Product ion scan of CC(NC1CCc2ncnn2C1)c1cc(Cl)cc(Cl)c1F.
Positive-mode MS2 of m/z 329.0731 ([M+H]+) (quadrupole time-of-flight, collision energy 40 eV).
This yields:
s above 30% of base peak at m/z 122.072 [C6H8N3+]; 155.006 [C8H5ClF+]; 190.983 [C8H6Cl2F+].
m 5-30% at m/z 84.056 [C3H6N3+]; 96.056 [C4H6N3+]; 120.038 [C8H5F+]; 135.000 [C8H4Cl+]; 136.008; 156.014 [C8H6ClF+]; 170.977 [C8H5Cl2+].
w below 5% at m/z 329.074 [C14H16Cl2FN4+].
CCS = 174.0
